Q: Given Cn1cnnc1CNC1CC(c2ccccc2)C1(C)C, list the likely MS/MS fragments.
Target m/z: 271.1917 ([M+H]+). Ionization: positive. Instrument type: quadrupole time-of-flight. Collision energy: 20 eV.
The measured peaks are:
84.0555 (100) "C3H6N3+"
113.0826 (30) "C4H9N4+"
117.0702 (32) "C9H9+"
131.0856 (10) "C10H11+"
157.1011 (8) "C12H13+"
159.1172 (96) "C12H15+"
188.1438 (54) "C13H18N+"
271.1913 (8) "C16H23N4+"
Collision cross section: 172.0
